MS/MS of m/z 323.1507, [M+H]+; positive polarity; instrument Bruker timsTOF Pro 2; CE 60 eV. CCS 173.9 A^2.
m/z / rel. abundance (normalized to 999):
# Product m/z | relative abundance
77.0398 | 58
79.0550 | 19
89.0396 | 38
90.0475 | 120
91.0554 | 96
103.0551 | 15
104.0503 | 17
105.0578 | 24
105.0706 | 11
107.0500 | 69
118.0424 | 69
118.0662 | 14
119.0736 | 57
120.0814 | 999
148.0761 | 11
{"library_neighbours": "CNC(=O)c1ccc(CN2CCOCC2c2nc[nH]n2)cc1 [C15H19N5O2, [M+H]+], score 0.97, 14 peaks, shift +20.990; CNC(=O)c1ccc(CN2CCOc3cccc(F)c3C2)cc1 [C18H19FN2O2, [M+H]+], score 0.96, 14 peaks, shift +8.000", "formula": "C18H18N4O2", "diagnostic_ions": "91.0554 = benzyl/tropylium; 77.0398 = phenyl", "smiles": "CNC(=O)c1ccc(CN(C)c2nc(-c3ccccc3)no2)cc1"}
